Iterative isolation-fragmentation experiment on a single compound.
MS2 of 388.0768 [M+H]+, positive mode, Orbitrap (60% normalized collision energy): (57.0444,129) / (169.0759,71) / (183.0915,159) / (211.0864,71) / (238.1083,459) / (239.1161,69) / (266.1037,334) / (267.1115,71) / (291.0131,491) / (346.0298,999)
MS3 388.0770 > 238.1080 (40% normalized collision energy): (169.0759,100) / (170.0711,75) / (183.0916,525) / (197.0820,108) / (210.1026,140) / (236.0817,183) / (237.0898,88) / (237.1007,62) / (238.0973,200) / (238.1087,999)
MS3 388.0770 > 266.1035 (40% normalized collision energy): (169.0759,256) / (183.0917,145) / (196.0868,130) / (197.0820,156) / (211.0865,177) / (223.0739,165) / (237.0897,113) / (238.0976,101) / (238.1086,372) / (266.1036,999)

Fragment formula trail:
C17H19BrN5O+ -(C4H7BrO)-> C13H12N5+
C17H19BrN5O+ -(C3H7Br)-> C14H12N5O+
{"formula": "C17H18BrN5O", "smiles": "Cc1nc(-c2cn3c(n2)-c2ccc(Br)cc2OCC3)n(C(C)C)n1"}
